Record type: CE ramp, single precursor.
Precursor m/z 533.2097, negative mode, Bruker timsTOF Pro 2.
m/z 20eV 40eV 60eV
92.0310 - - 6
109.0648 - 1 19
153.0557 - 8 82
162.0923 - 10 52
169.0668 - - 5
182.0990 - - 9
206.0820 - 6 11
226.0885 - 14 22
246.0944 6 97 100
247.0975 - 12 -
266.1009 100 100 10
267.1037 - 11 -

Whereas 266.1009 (C11H15F3NO3-) is the most intense fragment under gentle conditions, 246.0944 (C11H14F2NO3-) prevails under harsh ones.
1. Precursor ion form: [2M-H]-
2. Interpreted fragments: 266.1009 C11H15F3NO3-; 246.0944 C11H14F2NO3-; 226.0885 C11H13FNO3-; 206.0820 C11H12NO3-; 162.0923 C10H12NO-; 153.0557 C8H9O3-; 109.0648 C7H9O-
3. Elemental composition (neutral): C11H16F3NO3
4. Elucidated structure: CN(CC(F)(F)F)C(=O)C1CCCC(C(=O)O)C1
